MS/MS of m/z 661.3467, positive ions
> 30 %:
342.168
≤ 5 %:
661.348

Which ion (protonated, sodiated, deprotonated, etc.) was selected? [2M+Na]+
What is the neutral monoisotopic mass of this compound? 319.1784
Molecular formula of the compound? C18H25NO4
Major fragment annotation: 342.168 C18H25NNaO4+
Which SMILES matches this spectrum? COc1ccc(C(=O)N2CCC(CO)CC2)c(OCC2CC2)c1
Which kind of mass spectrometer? Bruker timsTOF Pro 2
Which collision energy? 20/40/60 eV combined
Collision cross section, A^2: 259.9
